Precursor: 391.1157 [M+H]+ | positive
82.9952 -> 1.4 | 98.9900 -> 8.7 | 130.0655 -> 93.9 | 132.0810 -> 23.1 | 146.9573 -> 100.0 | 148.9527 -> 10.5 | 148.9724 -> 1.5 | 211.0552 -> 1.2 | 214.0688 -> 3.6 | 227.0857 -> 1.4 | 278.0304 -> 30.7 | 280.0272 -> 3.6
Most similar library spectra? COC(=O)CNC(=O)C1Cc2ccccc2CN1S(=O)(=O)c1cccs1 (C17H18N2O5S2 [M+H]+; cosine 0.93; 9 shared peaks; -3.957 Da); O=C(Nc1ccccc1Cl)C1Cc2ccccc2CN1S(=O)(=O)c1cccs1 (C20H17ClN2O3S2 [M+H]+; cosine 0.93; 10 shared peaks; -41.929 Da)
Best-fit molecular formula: C19H22N2O3S2
Which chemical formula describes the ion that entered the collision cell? C19H23N2O3S2+
Which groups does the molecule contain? amide, sulfonamide, benzene ring, thiophene
What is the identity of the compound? (3S)-N-(cyclobutylmethyl)-2-(thiophene-2-sulfonyl)-1,2,3,4-tetrahydroisoquinoline-3-carboxamide
Structure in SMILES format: O=C(NCC1CCC1)C1Cc2ccccc2CN1S(=O)(=O)c1cccs1
Which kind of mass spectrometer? Bruker timsTOF Pro 2
Energy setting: 40 eV
Collision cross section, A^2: 185.4
